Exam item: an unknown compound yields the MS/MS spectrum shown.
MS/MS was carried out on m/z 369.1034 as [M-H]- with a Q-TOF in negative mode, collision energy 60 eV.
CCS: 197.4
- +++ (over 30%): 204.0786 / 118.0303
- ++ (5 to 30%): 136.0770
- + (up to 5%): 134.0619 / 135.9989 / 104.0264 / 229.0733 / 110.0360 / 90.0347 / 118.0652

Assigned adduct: [M-H]-. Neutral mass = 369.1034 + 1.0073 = 370.1107 Da.
Of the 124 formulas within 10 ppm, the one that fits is C18H18N4O3S (+1.9 ppm, RDBE 12).
Interpretation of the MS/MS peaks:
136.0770 C8H10NO-, loss of C10H7N3O2S
134.0619 C8H8NO-, loss of C10H9N3O2S
118.0303 C7H4NO-, loss of C11H13N3O2S
Annotated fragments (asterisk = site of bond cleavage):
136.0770 *N1CCCc2occc2C1
134.0619 *N1CCCc2occc2C1
On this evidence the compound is N-[5-(4-methoxyphenyl)-1,3,4-thiadiazol-2-yl]-4H,5H,6H,7H,8H-furo[3,2-c]azepine-5-carboxamide (C18H18N4O3S), SMILES COc1ccc(-c2nnc(NC(=O)N3CCCc4occc4C3)s2)cc1.
